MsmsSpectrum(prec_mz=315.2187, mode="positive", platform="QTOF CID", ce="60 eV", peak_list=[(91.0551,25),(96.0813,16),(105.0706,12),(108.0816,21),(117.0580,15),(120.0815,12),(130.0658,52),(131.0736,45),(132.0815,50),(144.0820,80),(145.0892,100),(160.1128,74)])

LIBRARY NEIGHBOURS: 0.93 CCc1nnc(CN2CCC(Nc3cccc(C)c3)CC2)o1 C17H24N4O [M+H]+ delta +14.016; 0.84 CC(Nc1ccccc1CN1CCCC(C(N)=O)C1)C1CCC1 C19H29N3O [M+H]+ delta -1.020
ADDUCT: [M+H]+
FORMULA: C18H26N4O
SMILES: c1ccc(C)cc1NC1CCN(Cc2nnc(C(C)C)o2)CC1
